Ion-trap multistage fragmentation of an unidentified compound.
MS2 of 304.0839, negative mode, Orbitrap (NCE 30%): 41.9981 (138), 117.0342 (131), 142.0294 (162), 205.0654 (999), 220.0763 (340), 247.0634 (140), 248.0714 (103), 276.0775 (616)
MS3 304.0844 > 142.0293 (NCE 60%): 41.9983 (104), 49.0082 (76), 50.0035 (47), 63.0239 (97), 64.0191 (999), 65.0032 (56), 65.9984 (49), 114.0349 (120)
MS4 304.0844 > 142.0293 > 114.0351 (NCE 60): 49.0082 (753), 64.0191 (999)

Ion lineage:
C16H10N5O2- -(C7H6N4O)-> C9H4NO- -(CO)-> C8H4N-
Adduct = [M-H]-
Formula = C16H11N5O2
Smiles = O=C(Nc1cccc(-c2nn[nH]n2)c1)c1cc2ccccc2o1
Name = N-[3-(1H-1,2,3,4-tetrazol-5-yl)phenyl]-1-benzofuran-2-carboxamide
